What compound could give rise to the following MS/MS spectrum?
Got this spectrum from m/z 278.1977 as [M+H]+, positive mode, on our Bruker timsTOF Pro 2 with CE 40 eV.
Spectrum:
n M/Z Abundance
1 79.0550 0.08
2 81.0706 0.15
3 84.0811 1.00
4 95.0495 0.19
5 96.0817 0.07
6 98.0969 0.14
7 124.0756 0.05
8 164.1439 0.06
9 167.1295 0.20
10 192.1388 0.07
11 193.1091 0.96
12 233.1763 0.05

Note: [M+H]+ assumed; M = 278.1977 - 1.0073 = 277.1904 Da.
10 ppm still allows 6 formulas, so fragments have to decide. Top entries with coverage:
C14H23N5O +0.6 ppm, 100%
C12H28N3O2P -5.4 ppm, 85%
C13H28ClN3O -6.0 ppm, 71%
Of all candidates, C14H23N5O explains the product ions best (+0.6 ppm, RDBE 6).
The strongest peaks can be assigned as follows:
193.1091 C9H13N4O+, loss of C5H11N
167.1295 C8H15N4+, loss of C6H9NO
98.0969 C6H12N+, loss of C8H12N4O
95.0495 C6H7O+, loss of C8H17N5
84.0811 C5H10N+, loss of C9H14N4O; tetrahydropyridinium (piperidine type)
81.0706 C6H9+, loss of C8H15N5O
79.0550 C6H7+, loss of C8H17N5O
Q: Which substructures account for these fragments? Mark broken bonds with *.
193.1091 *C(=O)N1CCCC(Cn2cncn2)C1
167.1295 *N1CCCC(Cn2cncn2)C1
98.0969 *CC1CCCN(*)C1
95.0495 *C(=O)C(*)(C)C1CC1
Result: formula C14H23N5O, SMILES CC(N)(C(=O)N1CCCC(Cn2cncn2)C1)C1CC1
